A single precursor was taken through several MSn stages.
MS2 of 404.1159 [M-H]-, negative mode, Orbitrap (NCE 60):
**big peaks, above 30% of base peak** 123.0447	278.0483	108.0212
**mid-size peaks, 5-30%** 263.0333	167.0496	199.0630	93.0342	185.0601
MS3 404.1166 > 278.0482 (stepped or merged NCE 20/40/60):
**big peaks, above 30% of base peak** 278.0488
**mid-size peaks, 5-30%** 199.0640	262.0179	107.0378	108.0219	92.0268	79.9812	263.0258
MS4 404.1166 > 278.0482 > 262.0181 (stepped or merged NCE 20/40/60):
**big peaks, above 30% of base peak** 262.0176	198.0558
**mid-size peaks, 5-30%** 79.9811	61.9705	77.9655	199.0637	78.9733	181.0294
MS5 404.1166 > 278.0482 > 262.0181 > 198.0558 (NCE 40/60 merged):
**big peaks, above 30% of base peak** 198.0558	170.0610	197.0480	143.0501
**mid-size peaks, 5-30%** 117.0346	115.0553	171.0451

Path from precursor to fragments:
C20H22NO6S- -(C7H10O2)-> C13H12NO4S- -(CH4)-> C12H8NO4S-
- Give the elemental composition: C20H23NO6S
- Structure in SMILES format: COc1ccccc1Oc1ccc(S(=O)(=O)NC2(C(=O)O)CCCCC2)cc1
